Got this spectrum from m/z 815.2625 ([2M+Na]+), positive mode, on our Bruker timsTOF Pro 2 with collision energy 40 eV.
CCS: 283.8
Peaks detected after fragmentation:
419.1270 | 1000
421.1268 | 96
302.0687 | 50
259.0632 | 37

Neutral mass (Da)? 396.1368. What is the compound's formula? C19H20N6O2S. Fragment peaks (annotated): 259.0632 C10H12N4NaOS+. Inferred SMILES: Cc1ccc(-c2nnc(SCC(=O)N3CCN(c4ncccn4)CC3)o2)cc1.
